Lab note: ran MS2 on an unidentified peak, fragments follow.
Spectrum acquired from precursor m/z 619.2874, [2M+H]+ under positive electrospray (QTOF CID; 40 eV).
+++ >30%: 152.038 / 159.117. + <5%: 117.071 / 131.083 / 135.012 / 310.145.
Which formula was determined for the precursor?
C32H47N2O6S2+
Major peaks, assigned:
159.117 C12H15+; 152.038 C4H10NO3S+
Write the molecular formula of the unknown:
C16H23NO3S
Which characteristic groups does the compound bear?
amide, alcohol, benzene ring
Give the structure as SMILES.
CC(NC(=O)CS(=O)CCO)c1ccc2c(c1)CCCC2
Title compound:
2-(2-hydroxyethanesulfinyl)-N-[1-(5,6,7,8-tetrahydronaphthalen-2-yl)ethyl]acetamide
